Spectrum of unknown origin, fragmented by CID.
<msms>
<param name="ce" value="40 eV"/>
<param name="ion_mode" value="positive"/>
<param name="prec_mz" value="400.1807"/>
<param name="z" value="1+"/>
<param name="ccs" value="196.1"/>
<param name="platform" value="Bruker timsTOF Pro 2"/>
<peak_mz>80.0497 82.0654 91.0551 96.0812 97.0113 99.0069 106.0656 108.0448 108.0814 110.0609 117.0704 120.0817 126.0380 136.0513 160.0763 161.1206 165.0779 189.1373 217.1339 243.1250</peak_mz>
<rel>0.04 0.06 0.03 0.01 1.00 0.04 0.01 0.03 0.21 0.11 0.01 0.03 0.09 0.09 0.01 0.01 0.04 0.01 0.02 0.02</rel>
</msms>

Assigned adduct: [M+H]+. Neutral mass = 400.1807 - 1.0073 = 399.1734 Da.
Of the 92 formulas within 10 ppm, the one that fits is C20H25N5O2S (+1.3 ppm, RDBE 11).
Subformula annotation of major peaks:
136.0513 C6H6N3O+, loss of C14H20N2OS
126.0380 C6H8NS+, loss of C14H18N4O2
110.0609 C6H8NO+, loss of C14H18N4OS
108.0814 C7H10N+, loss of C13H16N4O2S
97.0113 C5H5S+, loss of C15H21N5O2
Portions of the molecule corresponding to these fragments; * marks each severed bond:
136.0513 *C(=O)c1cn(CC=C)nn1
108.0814 *C1CC12CCN(*)CC2
97.0113 *Cc1ccsc1
Formula C20H25N5O2S - structure C=CCn1cc(C(=O)N2CCC3(CC2)CC3N(Cc2ccsc2)C(C)=O)nn1.
Configuration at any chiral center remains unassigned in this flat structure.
